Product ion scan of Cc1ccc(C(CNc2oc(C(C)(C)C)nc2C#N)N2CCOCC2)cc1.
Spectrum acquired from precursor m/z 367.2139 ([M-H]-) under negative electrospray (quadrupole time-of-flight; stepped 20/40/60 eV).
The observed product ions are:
tall (30-100%):
163.075; 367.213 [C21H27N4O2-]
medium (5-30%):
106.004 [C4N3O-]; 340.197
CCS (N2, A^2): 207.6
